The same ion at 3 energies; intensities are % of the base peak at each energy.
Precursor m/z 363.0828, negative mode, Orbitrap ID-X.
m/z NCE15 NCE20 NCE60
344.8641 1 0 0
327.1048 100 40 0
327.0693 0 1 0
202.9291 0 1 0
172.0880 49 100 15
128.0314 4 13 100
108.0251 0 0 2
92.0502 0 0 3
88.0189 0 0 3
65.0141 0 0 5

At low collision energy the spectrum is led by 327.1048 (C17H13F2N4O-); at high energy, 128.0314 (C6H4F2N-) takes over.
adduct	[M+Cl]-
fragments	327.1048 C17H13F2N4O-, 172.0880 C10H10N3-, 128.0314 C6H4F2N-
formula	C17H14F2N4O
smiles	Cc1cc(NC(=O)Nc2ccc(F)c(F)c2)n(-c2ccccc2)n1
